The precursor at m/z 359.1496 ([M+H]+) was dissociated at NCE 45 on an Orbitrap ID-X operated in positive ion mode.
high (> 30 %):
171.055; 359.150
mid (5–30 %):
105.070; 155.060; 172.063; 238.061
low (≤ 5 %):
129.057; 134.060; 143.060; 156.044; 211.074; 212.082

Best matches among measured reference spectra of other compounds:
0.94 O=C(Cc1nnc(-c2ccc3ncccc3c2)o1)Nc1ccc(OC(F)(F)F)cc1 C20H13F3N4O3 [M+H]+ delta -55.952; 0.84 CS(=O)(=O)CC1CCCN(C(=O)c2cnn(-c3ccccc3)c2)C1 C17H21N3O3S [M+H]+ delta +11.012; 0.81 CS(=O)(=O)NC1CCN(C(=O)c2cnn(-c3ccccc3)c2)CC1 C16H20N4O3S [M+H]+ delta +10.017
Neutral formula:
C21H18N4O2
Which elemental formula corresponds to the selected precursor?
C21H19N4O2+
Can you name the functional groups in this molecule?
amide; benzene ring; pyridine
Elucidated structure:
O=C(Cc1nnc(-c2ccc3ncccc3c2)o1)NCCc1ccccc1
